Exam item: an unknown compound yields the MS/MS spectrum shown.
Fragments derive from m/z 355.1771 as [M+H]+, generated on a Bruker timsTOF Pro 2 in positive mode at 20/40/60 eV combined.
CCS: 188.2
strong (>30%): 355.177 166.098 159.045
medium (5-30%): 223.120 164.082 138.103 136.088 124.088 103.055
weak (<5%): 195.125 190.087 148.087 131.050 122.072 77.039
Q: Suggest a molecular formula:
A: C19H22N4O3
Q: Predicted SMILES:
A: c1(C2CCOC2CN(C)C(=O)c2oc3ccccc3c2C)nc(C)n[nH]1
Q: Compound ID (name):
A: N,3-dimethyl-N-{[(2S,3S)-3-(3-methyl-1H-1,2,4-triazol-5-yl)oxolan-2-yl]methyl}-1-benzofuran-2-carboxamide
